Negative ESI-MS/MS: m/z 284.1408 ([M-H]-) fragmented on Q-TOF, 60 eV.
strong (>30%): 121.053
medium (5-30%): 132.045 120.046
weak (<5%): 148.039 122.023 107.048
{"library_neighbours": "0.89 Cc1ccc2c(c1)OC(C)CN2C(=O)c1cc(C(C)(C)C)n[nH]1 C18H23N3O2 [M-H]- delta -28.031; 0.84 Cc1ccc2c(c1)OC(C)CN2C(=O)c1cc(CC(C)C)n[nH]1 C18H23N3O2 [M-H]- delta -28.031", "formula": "C16H19N3O2", "fragments": "132.045 C8H6NO-; 121.053 C7H7NO-; 120.046 C7H6NO-", "smiles": "CCc1cc(C(=O)N2CC(C)Oc3cc(C)ccc32)[nH]n1"}
